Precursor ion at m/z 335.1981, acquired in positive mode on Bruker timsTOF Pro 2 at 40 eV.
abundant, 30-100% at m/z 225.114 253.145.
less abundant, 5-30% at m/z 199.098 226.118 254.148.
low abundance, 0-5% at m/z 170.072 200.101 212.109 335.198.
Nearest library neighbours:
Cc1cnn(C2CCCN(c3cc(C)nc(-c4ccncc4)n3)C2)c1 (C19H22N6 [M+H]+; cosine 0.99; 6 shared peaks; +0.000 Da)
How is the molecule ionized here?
[M+H]+
Write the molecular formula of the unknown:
C19H22N6
Fragment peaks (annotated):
253.145 C15H17N4+, 225.114 C13H13N4+, 199.098 C11H11N4+
Q: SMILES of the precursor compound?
Cc1cnn(C2CCCN(c3cc(C)nc(-c4cccnc4)n3)C2)c1
